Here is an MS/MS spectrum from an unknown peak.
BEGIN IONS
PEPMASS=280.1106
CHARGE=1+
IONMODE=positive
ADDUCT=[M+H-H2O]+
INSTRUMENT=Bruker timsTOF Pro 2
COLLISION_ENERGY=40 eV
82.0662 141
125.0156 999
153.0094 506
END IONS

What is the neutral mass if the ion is [M+H-H2O]+? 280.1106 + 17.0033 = 297.1139 Da.
10 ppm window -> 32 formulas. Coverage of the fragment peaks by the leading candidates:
C15H20ClNO3 +2.4 ppm, 100%
C14H20NO4P +3.0 ppm, 100%
C13H16FN3O4 +4.7 ppm, 100%
Both C15H20ClNO3 and C14H20NO4P account for the product ions equally. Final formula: C15H20ClNO3 (+2.4 ppm, RDBE 6).
Consistent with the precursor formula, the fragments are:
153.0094 C8H6ClO+, loss of C7H13NO
125.0156 C7H6Cl+, loss of C8H13NO2; chlorobenzyl
82.0662 C5H8N+, loss of C10H11ClO2
Suggested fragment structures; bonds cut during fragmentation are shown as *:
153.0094 *C(=O)c1cccc(C)c1Cl
125.0156 *c1cccc(C)c1Cl
The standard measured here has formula C15H20ClNO3 and structure CCOC1CC(O)(CNC(=O)c2cccc(C)c2Cl)C1.
